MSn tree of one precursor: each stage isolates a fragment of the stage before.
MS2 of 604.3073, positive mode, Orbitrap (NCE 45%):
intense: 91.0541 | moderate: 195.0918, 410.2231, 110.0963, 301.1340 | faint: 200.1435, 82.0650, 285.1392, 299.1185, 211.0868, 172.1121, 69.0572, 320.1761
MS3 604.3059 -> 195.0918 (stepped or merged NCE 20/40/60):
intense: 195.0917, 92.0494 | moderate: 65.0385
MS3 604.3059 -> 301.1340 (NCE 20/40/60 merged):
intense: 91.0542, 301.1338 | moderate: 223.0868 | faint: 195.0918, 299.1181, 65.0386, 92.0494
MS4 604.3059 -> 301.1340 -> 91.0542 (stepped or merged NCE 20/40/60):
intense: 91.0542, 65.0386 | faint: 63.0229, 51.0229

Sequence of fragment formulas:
C40H38N5O+ -(C27H27N3O)-> C13H11N2+
C40H38N5O+ -(C20H21N3)-> C20H17N2O+ -(C13H10N2O)-> C7H7+
{"adduct": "[M+H]+", "formula": "C40H37N5O", "name": "Deltarasin", "smiles": "c1ccc(Cn2c(-c3ccc(OCC(C4CCNCC4)n4c(-c5ccccc5)nc5ccccc54)cc3)nc3ccccc32)cc1"}
